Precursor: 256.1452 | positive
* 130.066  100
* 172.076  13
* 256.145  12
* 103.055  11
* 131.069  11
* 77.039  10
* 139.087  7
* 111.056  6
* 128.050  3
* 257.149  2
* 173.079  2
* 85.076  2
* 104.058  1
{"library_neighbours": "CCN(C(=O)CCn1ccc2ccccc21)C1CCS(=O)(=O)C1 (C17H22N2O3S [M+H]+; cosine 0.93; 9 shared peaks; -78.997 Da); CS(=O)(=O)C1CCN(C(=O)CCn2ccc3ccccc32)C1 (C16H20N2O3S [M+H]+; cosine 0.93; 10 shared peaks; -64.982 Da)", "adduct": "[M+H]+", "formula": "C15H17N3O", "groups": "amide; nitrile; benzene ring; indole", "name": "N-(2-cyanoethyl)-3-(1H-indol-1-yl)-N-methylpropanamide", "smiles": "CN(CCC#N)C(=O)CCn1ccc2ccccc21", "instrument": "Bruker timsTOF Pro 2", "collision_energy": "20/40/60 eV combined", "ccs": "152.6"}
